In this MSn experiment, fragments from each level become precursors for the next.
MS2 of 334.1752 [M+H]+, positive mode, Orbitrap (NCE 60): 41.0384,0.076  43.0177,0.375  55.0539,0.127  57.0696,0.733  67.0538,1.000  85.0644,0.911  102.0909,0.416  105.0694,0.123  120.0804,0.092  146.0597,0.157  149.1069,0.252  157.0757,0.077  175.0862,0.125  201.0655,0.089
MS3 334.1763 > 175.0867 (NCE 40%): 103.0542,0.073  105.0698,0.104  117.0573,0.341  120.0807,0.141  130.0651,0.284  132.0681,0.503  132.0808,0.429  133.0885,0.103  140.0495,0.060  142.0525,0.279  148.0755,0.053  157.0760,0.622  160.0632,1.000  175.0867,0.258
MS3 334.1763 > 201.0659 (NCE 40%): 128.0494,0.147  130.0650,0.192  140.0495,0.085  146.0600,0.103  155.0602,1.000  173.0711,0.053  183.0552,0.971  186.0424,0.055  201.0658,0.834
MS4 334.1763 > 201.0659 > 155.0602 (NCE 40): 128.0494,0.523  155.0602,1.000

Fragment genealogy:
C17H24N3O4+ -(C7H13NO3)-> C10H11N2O+
C17H24N3O4+ -(C6H15NO2)-> C11H9N2O2+ -(CH2O2)-> C10H7N2+
- Assigned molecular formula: C17H23N3O4
- Any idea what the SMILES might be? COC(=O)N1CCc2ccc(NC(=O)NC3CCOCC3)cc2C1
